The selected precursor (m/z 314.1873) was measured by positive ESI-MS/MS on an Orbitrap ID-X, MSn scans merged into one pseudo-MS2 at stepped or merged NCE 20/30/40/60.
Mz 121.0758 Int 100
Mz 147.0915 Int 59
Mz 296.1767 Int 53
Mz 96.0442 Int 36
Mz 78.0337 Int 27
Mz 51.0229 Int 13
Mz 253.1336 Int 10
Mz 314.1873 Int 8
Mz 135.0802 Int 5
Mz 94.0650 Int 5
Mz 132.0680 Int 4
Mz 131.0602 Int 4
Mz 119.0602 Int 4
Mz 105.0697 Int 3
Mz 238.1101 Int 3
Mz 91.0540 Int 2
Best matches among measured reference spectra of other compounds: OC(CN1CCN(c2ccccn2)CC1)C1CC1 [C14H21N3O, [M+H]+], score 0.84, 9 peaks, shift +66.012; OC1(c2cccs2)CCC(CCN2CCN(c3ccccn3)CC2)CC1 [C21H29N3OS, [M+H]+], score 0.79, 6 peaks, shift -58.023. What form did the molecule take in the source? [M+H]+. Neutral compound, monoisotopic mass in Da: 313.1790. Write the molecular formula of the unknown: C18H23N3O2. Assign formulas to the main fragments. 296.1767 C18H22N3O+; 147.0915 C9H11N2+; 121.0758 C7H9N2+. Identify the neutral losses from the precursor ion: H2O (water) to 296.1767. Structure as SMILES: c1cccc(N2CCN(CC(O)c3ccc(OC)cc3)CC2)n1. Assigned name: 1-(4-METHOXYPHENYL)-2-[4-(PYRIDIN-2-YL)PIPERAZIN-1-YL]ETHAN-1-OL.
